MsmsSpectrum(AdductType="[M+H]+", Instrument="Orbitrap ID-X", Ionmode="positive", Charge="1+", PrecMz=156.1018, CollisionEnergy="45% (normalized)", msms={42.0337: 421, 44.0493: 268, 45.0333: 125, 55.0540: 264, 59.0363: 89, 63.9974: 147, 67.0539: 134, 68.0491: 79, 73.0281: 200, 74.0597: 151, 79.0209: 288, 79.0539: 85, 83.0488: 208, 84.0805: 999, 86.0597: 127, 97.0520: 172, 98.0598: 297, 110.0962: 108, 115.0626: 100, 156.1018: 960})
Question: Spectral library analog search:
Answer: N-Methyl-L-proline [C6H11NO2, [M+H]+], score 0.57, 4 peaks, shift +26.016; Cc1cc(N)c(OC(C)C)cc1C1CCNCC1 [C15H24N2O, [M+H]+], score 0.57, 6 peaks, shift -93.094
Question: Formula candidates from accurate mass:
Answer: C8H13NO2 (-0.7 ppm)
Question: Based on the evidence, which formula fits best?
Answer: C8H13NO2
Question: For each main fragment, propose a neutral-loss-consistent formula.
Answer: 98.0598 C5H8NO+, 84.0805 C5H10N+, 55.0540 C4H7+, 44.0493 C2H6N+, 42.0337 C2H4N+
Question: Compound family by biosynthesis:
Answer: Alkaloids > Ornithine alkaloids > Tropane alkaloids
Question: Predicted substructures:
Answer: alcohol, tertiary amine, piperidine, morpholine, pyrrolidine, epoxide
Question: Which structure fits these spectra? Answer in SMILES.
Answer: C1C(O)CC2C3OC3C1N2C
Question: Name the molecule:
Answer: Scopine
